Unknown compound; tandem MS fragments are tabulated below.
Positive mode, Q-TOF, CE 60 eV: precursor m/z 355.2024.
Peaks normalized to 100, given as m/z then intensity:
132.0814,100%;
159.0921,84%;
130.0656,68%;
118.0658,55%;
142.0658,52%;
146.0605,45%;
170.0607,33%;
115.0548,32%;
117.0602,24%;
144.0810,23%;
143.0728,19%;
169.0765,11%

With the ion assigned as [M+H]+, the free molecule has mass 355.2024 - 1.0073 = 354.1951.
Within 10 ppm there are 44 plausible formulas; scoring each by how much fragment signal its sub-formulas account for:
C14H26N8OS +0.3 ppm, 84%
C21H26N2O3 +2.2 ppm, 92%
C15H27N6O2P +5.1 ppm, 84%
Of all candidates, C21H26N2O3 explains the product ions best (+2.2 ppm, RDBE 10).
My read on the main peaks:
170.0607 C11H8NO+, loss of C10H19NO2
159.0921 C10H11N2+, loss of C11H16O3; tryptophan immonium
142.0658 C10H8N+, loss of C11H19NO3
132.0814 C9H10N+, loss of C12H17NO3
130.0656 C9H8N+, loss of C12H19NO3; indolylmethyl (quinolinium)
118.0658 C8H8N+, loss of C13H19NO3
115.0548 C9H7+, loss of C12H20N2O3
Fragment-to-structure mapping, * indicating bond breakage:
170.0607 *C(=O)C(*)Cc1c[nH]c2ccccc12
159.0921 *NC(*)Cc1c[nH]c2ccccc12
142.0658 *C(*)Cc1c[nH]c2ccccc12
132.0814 *Cc1c[nH]c2ccccc12
Our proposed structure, N(C(C)=O)C(Cc1c[nH]c2ccccc12)C(=O)OCC1CC2CCC1C2, matches the formula C21H26N2O3.
